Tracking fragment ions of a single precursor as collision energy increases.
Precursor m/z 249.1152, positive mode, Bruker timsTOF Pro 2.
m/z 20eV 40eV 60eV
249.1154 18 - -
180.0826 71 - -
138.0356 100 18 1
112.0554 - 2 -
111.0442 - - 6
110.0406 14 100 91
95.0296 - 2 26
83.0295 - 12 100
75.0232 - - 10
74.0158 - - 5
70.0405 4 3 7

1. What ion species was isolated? [M+H]+
2. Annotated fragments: 180.0826 C10H11FNO+, 138.0356 C7H5FNO+, 110.0406 C6H5FN+, 95.0296 C6H4F+, 75.0232 C6H3+
3. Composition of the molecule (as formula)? C12H13FN4O
4. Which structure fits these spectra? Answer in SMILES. CC(CC(=O)Nc1ccc(F)cc1)n1cncn1
